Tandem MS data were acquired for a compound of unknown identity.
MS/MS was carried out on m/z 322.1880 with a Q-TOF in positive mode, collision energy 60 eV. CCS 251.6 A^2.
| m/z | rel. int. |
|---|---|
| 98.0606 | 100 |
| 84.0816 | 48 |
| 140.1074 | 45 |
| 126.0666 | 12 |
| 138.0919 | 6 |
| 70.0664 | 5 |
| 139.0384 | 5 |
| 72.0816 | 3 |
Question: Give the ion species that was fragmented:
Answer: [M+H]+
Question: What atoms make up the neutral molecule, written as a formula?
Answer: C15H23N5O3
Question: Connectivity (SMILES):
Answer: COc1nn(C)cc1NC(=O)N1CCC(C(=O)N2CCCC2)C1
